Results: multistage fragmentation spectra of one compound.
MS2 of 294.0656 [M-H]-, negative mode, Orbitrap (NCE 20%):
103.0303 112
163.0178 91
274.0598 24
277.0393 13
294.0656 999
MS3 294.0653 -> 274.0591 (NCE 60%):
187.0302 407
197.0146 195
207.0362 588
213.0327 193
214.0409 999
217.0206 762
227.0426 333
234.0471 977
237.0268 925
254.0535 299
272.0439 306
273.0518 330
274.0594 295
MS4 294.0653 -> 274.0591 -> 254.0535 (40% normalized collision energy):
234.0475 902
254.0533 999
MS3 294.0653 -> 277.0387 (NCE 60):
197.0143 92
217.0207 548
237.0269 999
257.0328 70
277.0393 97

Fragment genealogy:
C14H8F4N3- -(FH)-> C14H7F3N3- -(FH)-> C14H6F2N3-
C14H8F4N3- -(H3N)-> C14H5F4N2-
Q: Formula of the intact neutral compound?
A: C14H9F4N3
Q: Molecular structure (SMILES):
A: N#Cc1ccc(NCc2cc(F)cc(C(F)(F)F)c2)cn1
